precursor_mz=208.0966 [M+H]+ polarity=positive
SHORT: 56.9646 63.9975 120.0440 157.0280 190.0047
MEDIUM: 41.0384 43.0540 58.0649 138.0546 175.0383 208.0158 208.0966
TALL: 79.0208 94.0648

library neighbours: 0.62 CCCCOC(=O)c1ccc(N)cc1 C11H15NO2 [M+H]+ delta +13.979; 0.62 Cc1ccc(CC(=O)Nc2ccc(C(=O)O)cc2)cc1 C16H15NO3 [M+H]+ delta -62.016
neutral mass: 207.0895
formula: C11H13NO3
fragments: 175.0383 C10H7O3+; 138.0546 C7H8NO2+; 94.0648 C6H8N+; 43.0540 C3H7+; 41.0384 C3H5+
smiles: CC(C)C(=O)Nc1ccc(C(=O)O)cc1
name: 4-(isobutyrylamino)benzoic acid
instrument: Orbitrap ID-X
collision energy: 30% (normalized)
